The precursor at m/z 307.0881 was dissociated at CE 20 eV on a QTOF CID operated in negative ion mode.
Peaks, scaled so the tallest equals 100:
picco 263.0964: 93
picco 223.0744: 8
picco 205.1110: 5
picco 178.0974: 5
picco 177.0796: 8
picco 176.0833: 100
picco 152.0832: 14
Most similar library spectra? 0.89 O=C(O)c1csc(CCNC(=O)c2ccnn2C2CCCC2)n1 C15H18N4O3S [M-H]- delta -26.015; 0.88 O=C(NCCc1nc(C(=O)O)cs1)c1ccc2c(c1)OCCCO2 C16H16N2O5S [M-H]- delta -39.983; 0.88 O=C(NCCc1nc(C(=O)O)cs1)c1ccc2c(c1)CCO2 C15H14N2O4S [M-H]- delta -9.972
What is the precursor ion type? [M-H]-
Formulas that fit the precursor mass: C12H21ClN2O3S (-2.5 ppm), C13H16N4O3S (+3.5 ppm), C11H18F2N4S2 (+4.2 ppm), C15H14F2N2O3 (-6.1 ppm), C10H14F2N4O5 (+7.0 ppm); 56 CHNOPSFCl formulas within 10 ppm
Formula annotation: C13H16N4O3S
So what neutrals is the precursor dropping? CO2 (carbon dioxide) to 263.0964
Note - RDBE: 8
Give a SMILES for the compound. CCn1nc(C)cc1C(=O)NCCc1nc(C(=O)O)cs1
